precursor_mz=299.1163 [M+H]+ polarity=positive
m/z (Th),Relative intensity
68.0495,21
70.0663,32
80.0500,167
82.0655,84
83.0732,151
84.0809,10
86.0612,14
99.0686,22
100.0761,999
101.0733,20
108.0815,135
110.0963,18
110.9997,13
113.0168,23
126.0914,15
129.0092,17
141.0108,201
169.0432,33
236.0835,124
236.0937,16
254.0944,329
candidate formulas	C14H19ClN2O3 (+2.0 ppm), C20H14N2O (-5.3 ppm), C15H14N4O3 (+8.2 ppm), C11H23ClN2O3S (-9.3 ppm); 38 CHNOPSFCl formulas within 10 ppm
formula	C14H19ClN2O3
fragments	254.0944 C13H17ClNO2+; 141.0108 C7H6ClO+; 100.0761 C5H10NO+; 83.0732 C5H9N+; 80.0500 C5H6N+
diagnostic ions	70.0663 = pyrrolinium (proline/pyrrolidine immonium)
smiles	NC(=O)C1CC(O)CN1CCCOc1ccc(Cl)cc1
instrument	Bruker timsTOF Pro 2
collision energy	40 eV
